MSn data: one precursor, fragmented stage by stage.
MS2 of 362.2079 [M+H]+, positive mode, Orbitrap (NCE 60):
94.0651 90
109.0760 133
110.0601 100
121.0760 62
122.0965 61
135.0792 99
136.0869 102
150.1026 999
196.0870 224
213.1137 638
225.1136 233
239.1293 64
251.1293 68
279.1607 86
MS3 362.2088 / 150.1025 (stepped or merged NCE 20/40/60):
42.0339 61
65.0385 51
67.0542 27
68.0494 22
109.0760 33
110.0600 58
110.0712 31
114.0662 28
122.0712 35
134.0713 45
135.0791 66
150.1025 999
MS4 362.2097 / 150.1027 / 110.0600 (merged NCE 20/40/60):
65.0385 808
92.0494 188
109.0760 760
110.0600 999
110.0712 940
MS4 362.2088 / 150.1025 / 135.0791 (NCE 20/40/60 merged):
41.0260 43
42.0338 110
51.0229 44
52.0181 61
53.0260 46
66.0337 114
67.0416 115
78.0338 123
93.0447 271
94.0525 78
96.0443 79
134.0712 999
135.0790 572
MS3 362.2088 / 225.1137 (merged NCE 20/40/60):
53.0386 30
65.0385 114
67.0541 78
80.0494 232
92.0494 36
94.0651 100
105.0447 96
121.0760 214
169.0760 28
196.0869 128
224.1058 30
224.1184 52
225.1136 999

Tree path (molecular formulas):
C20H24N7+, minus C12H12N4 gives C8H12N3+, minus CH3 gives C7H9N3+
C20H24N7+, minus C7H11N3 gives C13H13N4+
formula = C20H23N7
smiles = Cc1nc(C2CCCN(c3nc(-c4cccnc4)nc4c3CCC4)C2)n[nH]1
